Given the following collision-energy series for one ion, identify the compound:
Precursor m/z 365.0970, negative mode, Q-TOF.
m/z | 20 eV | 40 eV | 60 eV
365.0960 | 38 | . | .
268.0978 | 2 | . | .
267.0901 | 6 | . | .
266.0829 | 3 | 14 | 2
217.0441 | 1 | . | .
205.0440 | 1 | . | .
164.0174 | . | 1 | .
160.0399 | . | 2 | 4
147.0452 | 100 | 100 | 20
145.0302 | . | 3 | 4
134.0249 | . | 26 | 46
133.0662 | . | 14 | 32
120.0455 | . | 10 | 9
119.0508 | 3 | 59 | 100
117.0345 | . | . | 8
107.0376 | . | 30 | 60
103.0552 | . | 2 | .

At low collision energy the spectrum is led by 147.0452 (C9H7O2-); at high energy, 119.0508 (C8H7O-) takes over.
Ionization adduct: [M-H]-. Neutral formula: C20H18N2O3S. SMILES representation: c1(OCc2cscn2)cccc(NC(=O)C2COc3ccccc3C2)c1.
